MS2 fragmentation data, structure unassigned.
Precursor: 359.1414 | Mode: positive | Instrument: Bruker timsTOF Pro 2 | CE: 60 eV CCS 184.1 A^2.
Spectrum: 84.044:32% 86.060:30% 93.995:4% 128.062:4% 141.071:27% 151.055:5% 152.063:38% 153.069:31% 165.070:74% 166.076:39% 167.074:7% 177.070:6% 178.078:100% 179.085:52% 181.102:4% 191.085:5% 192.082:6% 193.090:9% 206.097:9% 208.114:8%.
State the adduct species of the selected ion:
[M+H]+
Determine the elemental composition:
C19H22N2O3S
So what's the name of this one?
4-{[4-(naphthalen-1-yl)-1,2,3,6-tetrahydropyridin-1-yl]sulfonyl}morpholine
What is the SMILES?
O=S(=O)(N1CC=C(c2cccc3ccccc23)CC1)N1CCOCC1
